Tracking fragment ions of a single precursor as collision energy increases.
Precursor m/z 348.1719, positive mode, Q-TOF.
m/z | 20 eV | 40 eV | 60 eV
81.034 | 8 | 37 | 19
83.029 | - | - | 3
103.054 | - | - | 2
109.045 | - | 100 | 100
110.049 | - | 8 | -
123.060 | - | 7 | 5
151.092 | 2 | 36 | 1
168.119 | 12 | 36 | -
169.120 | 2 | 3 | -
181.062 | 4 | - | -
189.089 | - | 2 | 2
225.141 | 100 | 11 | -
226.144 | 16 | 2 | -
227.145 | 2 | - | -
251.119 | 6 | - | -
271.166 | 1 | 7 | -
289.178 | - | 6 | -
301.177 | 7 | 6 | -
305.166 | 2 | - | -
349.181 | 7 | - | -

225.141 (C12H18FN2O+) rules the low-energy spectrum, and 109.045 (C7H6F+) rules the high-energy one.
Which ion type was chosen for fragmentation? [M+H]+
Write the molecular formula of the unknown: C18H22FN3O3
Name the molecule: N-[2-(2-fluorophenyl)-2-methylpropyl]-2-({[(furan-2-yl)methyl]carbamoyl}amino)acetamide
Structure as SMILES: O=C(NCC(=O)NCC(C)(C)c1ccccc1F)NCc1ccco1
